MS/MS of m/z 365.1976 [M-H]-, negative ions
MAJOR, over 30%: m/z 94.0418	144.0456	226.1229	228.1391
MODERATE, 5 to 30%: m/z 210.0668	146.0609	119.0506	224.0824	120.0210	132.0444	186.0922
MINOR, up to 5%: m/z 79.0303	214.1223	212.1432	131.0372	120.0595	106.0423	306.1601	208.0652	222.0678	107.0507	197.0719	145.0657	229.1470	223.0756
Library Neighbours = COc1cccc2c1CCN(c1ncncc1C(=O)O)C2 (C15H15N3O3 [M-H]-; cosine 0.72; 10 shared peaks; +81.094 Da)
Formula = C21H26N4O2
Precursor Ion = C21H25N4O2-
Smiles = COc1ccc2c(c1)CN(C(=O)Nc1ccncn1)C(C1CCCCC1)C2
Instrument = Bruker timsTOF Pro 2
Collision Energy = 60 eV
Ccs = 199.8
